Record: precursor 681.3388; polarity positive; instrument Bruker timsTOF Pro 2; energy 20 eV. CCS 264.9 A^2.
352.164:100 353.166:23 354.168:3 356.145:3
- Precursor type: [2M+Na]+
- Elemental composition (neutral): C18H23N3O3
- Assign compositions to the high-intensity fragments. 352.164 C18H23N3NaO3+
